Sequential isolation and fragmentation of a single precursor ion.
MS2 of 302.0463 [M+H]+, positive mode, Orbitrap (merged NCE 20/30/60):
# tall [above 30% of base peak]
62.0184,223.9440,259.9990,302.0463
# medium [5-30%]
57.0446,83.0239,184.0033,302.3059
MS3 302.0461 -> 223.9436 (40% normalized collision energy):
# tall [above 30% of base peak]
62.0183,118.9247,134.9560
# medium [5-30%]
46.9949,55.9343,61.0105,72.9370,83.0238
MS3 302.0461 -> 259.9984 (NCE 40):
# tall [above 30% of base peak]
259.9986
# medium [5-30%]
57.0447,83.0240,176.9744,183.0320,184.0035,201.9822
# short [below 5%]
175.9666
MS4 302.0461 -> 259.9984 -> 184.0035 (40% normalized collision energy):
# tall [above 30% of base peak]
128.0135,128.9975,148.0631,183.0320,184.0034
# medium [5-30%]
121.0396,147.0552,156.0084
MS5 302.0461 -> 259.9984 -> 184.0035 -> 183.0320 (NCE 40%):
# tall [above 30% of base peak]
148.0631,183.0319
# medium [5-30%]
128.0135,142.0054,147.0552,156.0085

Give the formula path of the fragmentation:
C12H14Cl2N3O2+ -(C3H6)-> C9H8Cl2N3O2+
1. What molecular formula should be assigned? C12H13Cl2N3O2
2. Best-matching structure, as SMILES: Cc1n[nH]c(=O)n1-c1cc(OC(C)C)c(Cl)cc1Cl
